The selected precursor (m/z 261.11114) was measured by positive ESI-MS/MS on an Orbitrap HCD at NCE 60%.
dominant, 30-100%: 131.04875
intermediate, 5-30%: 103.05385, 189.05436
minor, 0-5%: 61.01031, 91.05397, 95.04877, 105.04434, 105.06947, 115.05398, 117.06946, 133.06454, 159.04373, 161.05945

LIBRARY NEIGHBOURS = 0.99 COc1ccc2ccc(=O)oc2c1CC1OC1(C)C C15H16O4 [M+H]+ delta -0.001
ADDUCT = [M+H-H2O]+
NEUTRAL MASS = 278.1154
FORMULA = C15H18O5
RDBE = 7
CLASS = Phenylpropanoids and polyketides / Coumarins and derivatives
SMILES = COc1ccc2ccc(=O)oc2c1CC(O)C(C)(C)O
NAME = Meranzin
MAIN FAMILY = Rutaceae
